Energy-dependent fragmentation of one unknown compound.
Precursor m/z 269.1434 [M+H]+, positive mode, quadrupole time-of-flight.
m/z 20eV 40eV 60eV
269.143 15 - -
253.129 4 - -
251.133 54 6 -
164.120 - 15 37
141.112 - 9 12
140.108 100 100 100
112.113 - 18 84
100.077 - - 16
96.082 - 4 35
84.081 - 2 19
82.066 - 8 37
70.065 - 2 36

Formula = C12H20N4OS
Smiles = CCc1nsc(NCC(C)N2CCCCC2=O)n1
